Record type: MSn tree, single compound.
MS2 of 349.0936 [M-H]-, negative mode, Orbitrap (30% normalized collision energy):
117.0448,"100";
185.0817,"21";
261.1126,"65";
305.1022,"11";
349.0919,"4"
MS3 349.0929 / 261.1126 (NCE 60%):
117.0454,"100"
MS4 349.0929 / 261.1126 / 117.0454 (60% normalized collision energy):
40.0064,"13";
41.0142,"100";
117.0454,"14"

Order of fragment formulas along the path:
C18H13N4O4-, minus C2O4 gives C16H13N4-
Q: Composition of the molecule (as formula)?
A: C18H14N4O4
Q: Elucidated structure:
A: O=C(O)c1cccc(Nc2ccnc(Nc3cccc(C(=O)O)c3)n2)c1
